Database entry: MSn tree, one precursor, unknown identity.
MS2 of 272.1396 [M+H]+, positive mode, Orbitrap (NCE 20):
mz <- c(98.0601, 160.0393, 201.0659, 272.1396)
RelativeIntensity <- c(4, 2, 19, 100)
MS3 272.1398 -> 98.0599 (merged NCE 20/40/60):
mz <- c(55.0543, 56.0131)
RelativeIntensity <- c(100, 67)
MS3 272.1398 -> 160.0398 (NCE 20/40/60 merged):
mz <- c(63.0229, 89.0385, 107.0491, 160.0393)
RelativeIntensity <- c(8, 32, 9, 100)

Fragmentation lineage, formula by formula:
C15H18N3O2+ -(C10H10N2O)-> C5H8NO+
Question: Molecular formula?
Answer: C15H17N3O2
Question: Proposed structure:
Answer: Cc1nnc(Cc2ccc(C(=O)N3CCCC3)cc2)o1
